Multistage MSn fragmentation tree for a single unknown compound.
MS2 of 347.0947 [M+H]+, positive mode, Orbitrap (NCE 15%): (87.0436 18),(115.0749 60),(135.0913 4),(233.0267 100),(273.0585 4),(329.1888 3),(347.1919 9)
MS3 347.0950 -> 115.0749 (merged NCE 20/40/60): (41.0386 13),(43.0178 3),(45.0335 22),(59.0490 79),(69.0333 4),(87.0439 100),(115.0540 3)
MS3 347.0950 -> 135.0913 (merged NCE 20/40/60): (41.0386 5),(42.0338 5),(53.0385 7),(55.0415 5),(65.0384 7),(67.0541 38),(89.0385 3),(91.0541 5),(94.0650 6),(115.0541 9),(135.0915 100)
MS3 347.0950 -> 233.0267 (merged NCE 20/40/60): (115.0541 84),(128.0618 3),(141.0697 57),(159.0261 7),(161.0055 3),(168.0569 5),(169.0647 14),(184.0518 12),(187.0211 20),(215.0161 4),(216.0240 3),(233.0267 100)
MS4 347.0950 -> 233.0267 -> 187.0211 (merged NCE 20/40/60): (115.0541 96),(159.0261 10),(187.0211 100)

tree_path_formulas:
C18H19O5S+ -(C12H8O3S)-> C6H11O2+
C18H19O5S+ -(C6H10O2)-> C12H9O3S+ -(CH2O2)-> C11H7OS+
Elemental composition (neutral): C18H18O5S
Translate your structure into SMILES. CCOC(=O)C(C)(C)Oc1cccc2c1S(=O)(=O)c1ccccc1-2
